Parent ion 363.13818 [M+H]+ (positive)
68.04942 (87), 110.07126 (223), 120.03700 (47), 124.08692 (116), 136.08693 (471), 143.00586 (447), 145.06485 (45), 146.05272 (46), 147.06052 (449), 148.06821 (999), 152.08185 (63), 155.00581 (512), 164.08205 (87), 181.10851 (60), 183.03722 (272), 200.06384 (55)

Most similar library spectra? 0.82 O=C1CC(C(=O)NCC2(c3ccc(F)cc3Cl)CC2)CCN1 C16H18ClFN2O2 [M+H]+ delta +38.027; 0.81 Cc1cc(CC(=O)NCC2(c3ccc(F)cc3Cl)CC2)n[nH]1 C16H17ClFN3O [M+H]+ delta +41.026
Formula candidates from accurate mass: C18H20ClFN4O (-0.2 ppm), C16H27O5PS (-2.1 ppm), C23H19FO3 (-2.5 ppm), C10H18F4N6O4 (-4.6 ppm); 52 CHNOPSFCl formulas within 5 ppm
Which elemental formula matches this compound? C18H20ClFN4O
Fragment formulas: 183.03722 C10H9ClF+; 155.00581 C8H5ClF+; 148.06821 C10H9F+; 147.06052 C10H8F+; 143.00586 C7H5ClF+; 136.08693 C7H10N3+; 124.08692 C6H10N3+; 110.07126 C5H8N3+
Structural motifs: amide; benzene ring; aryl fluoride; aryl chloride
What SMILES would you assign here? Cc1nnc2n1CC(C(=O)NCC1(c3ccc(F)cc3Cl)CC1)CC2
MS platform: Orbitrap ID-X
Which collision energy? NCE 60%
